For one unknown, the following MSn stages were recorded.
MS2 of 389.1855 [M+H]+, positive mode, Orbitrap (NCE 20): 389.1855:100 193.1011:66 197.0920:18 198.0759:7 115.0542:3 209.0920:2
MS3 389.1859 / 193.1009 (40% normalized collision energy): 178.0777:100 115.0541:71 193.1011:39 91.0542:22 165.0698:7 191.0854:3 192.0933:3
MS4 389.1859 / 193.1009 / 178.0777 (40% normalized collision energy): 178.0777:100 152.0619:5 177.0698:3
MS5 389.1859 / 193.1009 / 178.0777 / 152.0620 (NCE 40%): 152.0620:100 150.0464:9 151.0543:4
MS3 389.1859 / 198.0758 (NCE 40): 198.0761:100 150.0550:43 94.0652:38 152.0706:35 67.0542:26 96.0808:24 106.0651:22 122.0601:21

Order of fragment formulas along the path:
C24H25N2O3+, minus C9H12N2O3 gives C15H13+, minus CH3 gives C14H10+, minus C2H2 gives C12H8+
{"formula": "C24H24N2O3", "smiles": "O=C(c1coc(C2CCOCC2)n1)N1Cc2ccccc2C(c2ccccc2)C1"}
